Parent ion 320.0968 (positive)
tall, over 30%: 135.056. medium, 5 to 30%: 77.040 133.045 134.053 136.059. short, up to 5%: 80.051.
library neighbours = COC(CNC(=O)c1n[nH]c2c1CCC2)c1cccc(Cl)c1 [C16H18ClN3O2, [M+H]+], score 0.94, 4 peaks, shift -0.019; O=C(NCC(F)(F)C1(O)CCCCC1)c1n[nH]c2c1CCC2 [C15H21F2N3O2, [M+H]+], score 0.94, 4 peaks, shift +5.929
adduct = [M+H]+
neutral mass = 319.0888
candidate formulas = C16H15ClFN3O (+2.4 ppm), C10H17ClF3N3O3 (-4.8 ppm), C9H12ClF2N9 (+7.2 ppm), C19H11F2N3 (-8.1 ppm); 57 CHNOPSFCl formulas within 10 ppm
formula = C16H15ClFN3O
smiles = C1CCc2[nH]nc(C(=O)NC3CC3c3ccc(Cl)c(F)c3)c21
instrument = Bruker timsTOF Pro 2
collision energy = 60 eV
ccs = 180.4
